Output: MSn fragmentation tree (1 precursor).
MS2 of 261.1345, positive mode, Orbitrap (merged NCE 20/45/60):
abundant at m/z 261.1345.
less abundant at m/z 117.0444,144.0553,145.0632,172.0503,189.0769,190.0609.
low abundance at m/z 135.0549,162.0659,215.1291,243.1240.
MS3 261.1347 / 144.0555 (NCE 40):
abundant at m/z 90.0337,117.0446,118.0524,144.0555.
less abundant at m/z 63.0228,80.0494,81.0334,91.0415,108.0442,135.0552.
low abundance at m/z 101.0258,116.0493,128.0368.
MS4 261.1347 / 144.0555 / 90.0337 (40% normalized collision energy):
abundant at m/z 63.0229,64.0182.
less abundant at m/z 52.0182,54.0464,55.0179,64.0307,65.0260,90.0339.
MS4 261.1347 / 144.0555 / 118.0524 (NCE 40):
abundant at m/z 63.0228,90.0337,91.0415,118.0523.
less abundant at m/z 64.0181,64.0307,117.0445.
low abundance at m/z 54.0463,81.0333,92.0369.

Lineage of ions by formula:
C13H17N4O2+, minus C5H11NO2 gives C8H6N3+, minus C2H2N2 gives C6H4N+
C13H17N4O2+, minus C5H11NO2 gives C8H6N3+, minus CN gives C7H6N2+
ADDUCT	[M+H]+
FORMULA	C13H16N4O2
SMILES	CCC(CO)NC(=O)c1ccc2c(N)ncnc2c1
